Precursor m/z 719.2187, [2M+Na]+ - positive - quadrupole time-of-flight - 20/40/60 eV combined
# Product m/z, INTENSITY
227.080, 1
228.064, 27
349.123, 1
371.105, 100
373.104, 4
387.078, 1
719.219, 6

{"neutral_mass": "348.1144", "formula": "C17H20N2O4S", "fragments": "228.064 C11H11NNaO3+", "name": "4-(1-methyl-2-oxo-1,2,3,4-tetrahydroquinoline-4-amido)thiane-4-carboxylic acid", "smiles": "CN1C(=O)CC(C(=O)NC2(C(=O)O)CCSCC2)c2ccccc21"}
